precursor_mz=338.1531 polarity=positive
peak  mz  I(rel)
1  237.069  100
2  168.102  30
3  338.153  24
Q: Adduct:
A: [M+H]+
Q: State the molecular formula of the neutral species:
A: C16H23N3O3S
Q: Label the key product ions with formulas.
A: 237.069 C11H13N2O2S+, 168.102 C9H14NO2+
Q: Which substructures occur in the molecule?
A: amide; thioether; pyrimidine
Q: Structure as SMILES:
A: CC(C)c1cc(=O)n2c(n1)SCC2CC(=O)NCC1CCCO1
Q: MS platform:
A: Orbitrap ID-X
Q: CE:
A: NCE 20%
